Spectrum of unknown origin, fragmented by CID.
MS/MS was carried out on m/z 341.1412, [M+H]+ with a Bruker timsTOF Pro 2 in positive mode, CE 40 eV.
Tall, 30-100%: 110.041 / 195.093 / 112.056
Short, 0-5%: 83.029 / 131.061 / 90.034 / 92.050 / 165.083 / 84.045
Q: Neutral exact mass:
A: 340.1336
Q: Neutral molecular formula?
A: C18H17FN4O2
Q: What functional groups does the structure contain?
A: tertiary amine; benzene ring; pyridine; morpholine; aryl fluoride
Q: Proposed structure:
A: Fc1cncc(CN2CCOCC2c2nc(-c3ccccc3)no2)c1
